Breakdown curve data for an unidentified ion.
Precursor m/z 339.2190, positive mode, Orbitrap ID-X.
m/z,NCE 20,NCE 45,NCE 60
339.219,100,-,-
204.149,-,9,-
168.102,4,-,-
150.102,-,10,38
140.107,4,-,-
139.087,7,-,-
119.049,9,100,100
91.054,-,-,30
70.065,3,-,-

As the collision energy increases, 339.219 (C20H27N4O+) gives way to 119.049 (C8H7O+) as the dominant ion.
ADDUCT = [M+H]+
FRAGMENTS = 150.102 C8H12N3+, 119.049 C8H7O+, 91.054 C7H7+
FORMULA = C20H26N4O
SMILES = Cc1ccccc1C(=O)NC1CCN(c2ccnc(C(C)C)n2)CC1
